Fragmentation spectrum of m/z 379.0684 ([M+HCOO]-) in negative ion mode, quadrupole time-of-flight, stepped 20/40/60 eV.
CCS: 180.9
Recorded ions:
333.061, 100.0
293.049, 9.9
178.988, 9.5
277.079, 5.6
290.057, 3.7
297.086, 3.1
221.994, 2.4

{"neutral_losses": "CH2O2 (formic acid from the adduct) to 333.061", "formula": "C14H14ClF3N2O2", "name": "(3S,4S)-1-[3-chloro-5-(trifluoromethyl)benzoyl]-4-methylpyrrolidine-3-carboxamide", "smiles": "Clc1cc(C(=O)N2CC(C)C(C(N)=O)C2)cc(C(F)(F)F)c1"}
